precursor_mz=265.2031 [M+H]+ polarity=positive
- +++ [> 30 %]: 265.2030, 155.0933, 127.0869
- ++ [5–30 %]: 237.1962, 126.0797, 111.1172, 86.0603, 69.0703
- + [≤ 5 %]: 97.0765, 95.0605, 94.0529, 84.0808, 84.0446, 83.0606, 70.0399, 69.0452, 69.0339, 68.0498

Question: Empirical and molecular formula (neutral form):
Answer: C14H24N4O
Question: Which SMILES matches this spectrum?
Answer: CC1(C)CCCC(NC2COCC2n2ccnn2)C1
Question: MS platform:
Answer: Bruker timsTOF Pro 2
Question: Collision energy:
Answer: stepped 20/40/60 eV
Question: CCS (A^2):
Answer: 165.4
